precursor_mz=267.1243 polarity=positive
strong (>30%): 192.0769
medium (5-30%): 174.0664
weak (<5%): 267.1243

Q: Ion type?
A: [M+H]+
Q: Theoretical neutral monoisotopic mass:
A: 266.1168
Q: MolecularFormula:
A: C15H14N4O
Q: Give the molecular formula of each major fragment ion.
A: 174.0664 C9H8N3O+
Q: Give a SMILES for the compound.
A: Cc1cc(C)n2ncc(C(=O)Nc3ccccc3)c2n1
Q: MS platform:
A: Orbitrap ID-X
Q: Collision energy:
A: 15% (normalized)
